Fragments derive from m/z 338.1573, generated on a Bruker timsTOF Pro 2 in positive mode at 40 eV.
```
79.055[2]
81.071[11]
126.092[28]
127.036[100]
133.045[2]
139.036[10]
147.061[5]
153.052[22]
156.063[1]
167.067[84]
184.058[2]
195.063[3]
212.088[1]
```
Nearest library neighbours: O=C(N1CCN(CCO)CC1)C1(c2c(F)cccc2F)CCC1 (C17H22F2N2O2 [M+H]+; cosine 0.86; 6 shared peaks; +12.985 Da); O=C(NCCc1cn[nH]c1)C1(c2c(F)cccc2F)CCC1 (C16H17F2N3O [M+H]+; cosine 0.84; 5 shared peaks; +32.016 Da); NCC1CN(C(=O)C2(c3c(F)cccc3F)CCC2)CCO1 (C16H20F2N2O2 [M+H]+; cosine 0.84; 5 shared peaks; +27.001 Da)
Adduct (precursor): [M+H]+
Elemental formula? C18H21F2NO3
What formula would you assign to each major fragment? 167.067 C10H9F2+; 127.036 C7H5F2+; 126.092 C7H12NO+
Give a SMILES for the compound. C1CC(C(=O)NC2CCC(C(=O)O)CC2)(c2c(F)cccc2F)C1
